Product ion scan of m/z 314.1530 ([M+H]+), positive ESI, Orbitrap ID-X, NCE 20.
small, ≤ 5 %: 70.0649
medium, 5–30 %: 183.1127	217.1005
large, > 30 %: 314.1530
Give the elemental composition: C14H23N3O3S
Best-matching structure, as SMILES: O1CCN(C2CCCNC2=O)CC1C(=O)N1CCSCC1
